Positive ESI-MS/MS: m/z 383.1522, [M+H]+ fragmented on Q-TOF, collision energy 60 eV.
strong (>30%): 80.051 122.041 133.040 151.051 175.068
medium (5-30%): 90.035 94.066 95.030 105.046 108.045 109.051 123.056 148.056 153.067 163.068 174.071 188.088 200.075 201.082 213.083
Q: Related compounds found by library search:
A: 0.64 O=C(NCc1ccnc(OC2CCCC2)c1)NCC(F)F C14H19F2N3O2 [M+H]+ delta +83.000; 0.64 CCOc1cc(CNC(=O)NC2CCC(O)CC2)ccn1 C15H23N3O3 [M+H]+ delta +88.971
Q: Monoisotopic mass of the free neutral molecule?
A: 382.1441
Q: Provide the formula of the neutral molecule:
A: C20H19FN4O3
Q: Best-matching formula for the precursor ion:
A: C20H20FN4O3+
Q: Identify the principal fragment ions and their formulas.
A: 213.083 C13H10FN2+, 201.082 C12H10FN2+, 200.075 C12H9FN2+, 175.068 C10H8FN2+, 163.068 C9H8FN2+, 95.030 C6H4F+
Q: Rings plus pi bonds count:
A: 13
Q: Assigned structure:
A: O=C(NCc1ccnc(O)c1)C1CCOC1c1cnn(-c2ccccc2F)c1
